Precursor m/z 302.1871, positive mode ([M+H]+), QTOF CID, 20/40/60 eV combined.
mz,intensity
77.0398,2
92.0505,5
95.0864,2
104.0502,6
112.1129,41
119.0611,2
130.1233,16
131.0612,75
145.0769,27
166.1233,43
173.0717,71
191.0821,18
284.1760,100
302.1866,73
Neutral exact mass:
301.1790
Which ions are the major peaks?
284.1760 C17H22N3O+; 173.0717 C10H9N2O+; 166.1233 C10H16NO+; 145.0769 C9H9N2+; 131.0612 C8H7N2+; 130.1233 C7H16NO+; 112.1129 C7H14N+; 104.0502 C7H6N+
Which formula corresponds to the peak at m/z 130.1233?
C7H16NO+
Which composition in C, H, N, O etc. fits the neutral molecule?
C17H23N3O2
Count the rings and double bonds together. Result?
8
Substructure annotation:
amide; alcohol; benzene ring; imidazole
What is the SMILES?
c1cccc2[nH]c(CCC(=O)N3CCCCCC3CO)nc12
What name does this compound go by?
3-(1H-1,3-benzodiazol-2-yl)-1-[2-(hydroxymethyl)azepan-1-yl]propan-1-one
